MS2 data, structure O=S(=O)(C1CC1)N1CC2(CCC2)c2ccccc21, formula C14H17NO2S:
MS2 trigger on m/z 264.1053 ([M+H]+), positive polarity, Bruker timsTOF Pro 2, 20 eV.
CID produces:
**Major, >30%** 130.066 160.110 [C11H14N+]
**Moderate, 5-30%** 179.107 219.028
**Minor, <5%** 149.046
Collision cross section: 221.6
